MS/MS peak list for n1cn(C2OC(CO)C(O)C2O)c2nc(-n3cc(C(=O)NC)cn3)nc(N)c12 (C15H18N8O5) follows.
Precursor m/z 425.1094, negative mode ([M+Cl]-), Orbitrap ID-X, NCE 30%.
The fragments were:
mz <- c(257.0895, 389.1318, 298.1191)
RelativeIntensity <- c(100, 23, 18)
